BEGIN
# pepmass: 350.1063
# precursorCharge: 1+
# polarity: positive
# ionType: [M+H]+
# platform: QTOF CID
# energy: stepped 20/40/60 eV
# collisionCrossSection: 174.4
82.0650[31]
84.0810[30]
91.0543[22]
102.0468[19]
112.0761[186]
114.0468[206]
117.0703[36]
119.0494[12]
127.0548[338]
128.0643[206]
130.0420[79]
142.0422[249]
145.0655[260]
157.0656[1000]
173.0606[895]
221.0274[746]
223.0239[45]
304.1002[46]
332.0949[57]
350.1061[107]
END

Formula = C17H19NO5S
Smiles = COc1ccc(S(=O)(=O)N2CCC(C(=O)O)CC2)c2ccccc12
